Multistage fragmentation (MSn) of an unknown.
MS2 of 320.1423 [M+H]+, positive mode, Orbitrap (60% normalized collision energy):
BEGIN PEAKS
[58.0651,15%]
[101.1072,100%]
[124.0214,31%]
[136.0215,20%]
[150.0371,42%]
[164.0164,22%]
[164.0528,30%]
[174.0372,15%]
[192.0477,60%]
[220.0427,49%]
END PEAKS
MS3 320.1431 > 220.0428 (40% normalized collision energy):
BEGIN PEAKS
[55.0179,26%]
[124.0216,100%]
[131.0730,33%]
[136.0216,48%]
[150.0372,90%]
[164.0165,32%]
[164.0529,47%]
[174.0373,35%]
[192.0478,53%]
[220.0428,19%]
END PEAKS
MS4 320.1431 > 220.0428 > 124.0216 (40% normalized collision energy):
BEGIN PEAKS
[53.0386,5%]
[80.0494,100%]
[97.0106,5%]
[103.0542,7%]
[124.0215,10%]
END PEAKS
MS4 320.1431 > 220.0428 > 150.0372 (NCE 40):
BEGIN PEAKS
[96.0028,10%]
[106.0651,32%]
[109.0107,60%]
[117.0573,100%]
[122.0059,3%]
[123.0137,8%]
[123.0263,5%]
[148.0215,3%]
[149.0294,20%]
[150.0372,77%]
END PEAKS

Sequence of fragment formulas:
C16H22N3O2S+ -(C5H12N2)-> C11H10NO2S+ -(C5H4O2)-> C6H6NS+
C16H22N3O2S+ -(C5H12N2)-> C11H10NO2S+ -(C3H2O2)-> C8H8NS+
{"formula": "C16H21N3O2S", "smiles": "C1CN(C(=O)CC2CSc3ccccc3NC2=O)CCN1C", "name": "3-[2-(4-methyl-1-piperazinyl)-2-oxoethyl]-2,3-dihydro-1,5-benzothiazepin-4(5H)-one"}
